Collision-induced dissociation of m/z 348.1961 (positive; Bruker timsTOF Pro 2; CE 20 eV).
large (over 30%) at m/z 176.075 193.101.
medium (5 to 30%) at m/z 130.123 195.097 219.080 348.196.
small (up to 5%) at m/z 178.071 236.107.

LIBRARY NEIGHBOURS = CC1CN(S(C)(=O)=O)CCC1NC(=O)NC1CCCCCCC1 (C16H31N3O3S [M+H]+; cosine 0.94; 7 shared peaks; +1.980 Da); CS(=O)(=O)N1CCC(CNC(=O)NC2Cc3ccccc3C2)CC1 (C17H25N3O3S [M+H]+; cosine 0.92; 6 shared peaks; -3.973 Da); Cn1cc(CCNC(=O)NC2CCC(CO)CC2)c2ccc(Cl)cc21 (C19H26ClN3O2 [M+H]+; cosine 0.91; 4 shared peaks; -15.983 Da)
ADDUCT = [M+H]+
FORMULA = C15H29N3O4S
PRECURSOR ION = C15H30N3O4S+
FRAGMENTS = 219.080 C8H15N2O3S+; 176.075 C7H14NO2S+; 130.123 C7H16NO+
SMILES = CS(=O)(=O)N1CCC(CNC(=O)NC2CCC(CO)CC2)CC1
